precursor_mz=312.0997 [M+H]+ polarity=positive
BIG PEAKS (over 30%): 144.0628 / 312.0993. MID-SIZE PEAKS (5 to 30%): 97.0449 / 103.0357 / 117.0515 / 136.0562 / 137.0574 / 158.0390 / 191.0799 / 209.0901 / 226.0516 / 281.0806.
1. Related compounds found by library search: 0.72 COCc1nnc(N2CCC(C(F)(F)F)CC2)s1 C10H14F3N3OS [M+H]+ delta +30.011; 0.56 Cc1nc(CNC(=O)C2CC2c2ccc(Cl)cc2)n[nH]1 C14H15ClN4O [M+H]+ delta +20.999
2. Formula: C11H16F3N3O2S
3. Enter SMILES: COCc1nnc(N2CCC(CO)(C(F)(F)F)CC2)s1
4. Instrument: Bruker timsTOF Pro 2
5. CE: 40 eV
6. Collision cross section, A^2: 162.3
